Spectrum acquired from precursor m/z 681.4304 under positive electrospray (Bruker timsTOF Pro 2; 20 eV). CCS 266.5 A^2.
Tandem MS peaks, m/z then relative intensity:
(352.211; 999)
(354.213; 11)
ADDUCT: [2M+Na]+
NEUTRAL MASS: 329.2216
FORMULA: C18H27N5O
